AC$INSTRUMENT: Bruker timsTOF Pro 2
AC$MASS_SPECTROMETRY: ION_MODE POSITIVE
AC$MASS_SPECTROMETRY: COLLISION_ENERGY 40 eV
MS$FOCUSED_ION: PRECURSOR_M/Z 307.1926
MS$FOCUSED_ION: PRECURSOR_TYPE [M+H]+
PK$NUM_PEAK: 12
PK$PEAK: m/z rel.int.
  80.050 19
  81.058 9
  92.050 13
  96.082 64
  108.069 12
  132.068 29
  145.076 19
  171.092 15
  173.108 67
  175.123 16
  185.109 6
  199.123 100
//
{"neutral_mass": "306.1844", "fragments": "199.123 C13H15N2+; 173.108 C11H13N2+; 96.082 C6H10N+", "formula": "C19H22N4", "groups": "tertiary amine, benzene ring, pyridine, piperidine, imidazole", "smiles": "c1ccc2[nH]c(CC3CCN(Cc4ccncc4)CC3)nc2c1"}
